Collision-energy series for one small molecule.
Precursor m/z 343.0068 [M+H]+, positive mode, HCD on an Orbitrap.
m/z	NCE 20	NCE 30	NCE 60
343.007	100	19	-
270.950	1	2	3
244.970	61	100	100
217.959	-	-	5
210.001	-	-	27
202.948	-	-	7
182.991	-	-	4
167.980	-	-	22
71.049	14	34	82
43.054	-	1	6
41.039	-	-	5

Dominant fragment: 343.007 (C14H13Cl2N2O2S+) at low energy, 244.970 (C9H7Cl2N2S+) at high energy.
{"formula": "C14H12Cl2N2O2S", "smiles": "O=C(Nc1nc(-c2ccc(Cl)cc2Cl)cs1)C1CCCO1"}
